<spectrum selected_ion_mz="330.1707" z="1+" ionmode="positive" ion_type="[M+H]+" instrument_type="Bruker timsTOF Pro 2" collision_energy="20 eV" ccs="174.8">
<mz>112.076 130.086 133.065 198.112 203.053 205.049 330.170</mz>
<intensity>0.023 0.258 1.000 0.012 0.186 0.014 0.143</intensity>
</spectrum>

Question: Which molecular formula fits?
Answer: C19H23NO4
Question: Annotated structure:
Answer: O=C(O)C1CC2CCCCC2N1C(=O)C1OCCc2ccccc21
